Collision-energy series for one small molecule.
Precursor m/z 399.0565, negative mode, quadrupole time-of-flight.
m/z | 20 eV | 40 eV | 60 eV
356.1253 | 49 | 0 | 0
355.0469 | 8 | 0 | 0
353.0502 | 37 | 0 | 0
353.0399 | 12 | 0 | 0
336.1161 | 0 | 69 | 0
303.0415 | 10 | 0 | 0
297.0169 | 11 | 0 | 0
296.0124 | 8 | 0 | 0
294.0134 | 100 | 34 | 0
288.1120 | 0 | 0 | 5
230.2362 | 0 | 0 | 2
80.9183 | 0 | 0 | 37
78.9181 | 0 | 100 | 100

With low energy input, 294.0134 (C13H13BrNO2-) is the prominent product ion; with high energy input, 78.9181 (Br-) is.
adduct: [M+HCOO]-
formula: C15H19BrN2O3
smiles: Cc1c(Br)cccc1C(=O)N1CCCC(O)(CC(N)=O)C1
